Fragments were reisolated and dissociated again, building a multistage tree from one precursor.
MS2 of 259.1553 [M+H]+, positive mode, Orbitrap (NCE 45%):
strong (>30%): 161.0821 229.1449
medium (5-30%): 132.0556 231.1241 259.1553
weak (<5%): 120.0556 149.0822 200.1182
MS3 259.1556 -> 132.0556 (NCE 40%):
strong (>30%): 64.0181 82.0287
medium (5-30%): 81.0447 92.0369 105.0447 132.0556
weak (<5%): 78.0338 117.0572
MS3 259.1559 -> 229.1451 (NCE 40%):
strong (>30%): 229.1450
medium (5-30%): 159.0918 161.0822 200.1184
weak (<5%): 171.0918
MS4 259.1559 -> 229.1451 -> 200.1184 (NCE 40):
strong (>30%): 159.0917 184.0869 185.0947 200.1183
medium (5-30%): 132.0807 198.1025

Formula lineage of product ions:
C14H19N4O+ -(C7H13NO)-> C7H6N3+
C14H19N4O+ -(CH2O)-> C13H17N4+ -(CH3N)-> C12H14N3+
Q: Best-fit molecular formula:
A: C14H18N4O
Q: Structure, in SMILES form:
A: Cc1nc(N2CCC3(CCO3)CC2)c2cc[nH]c2n1
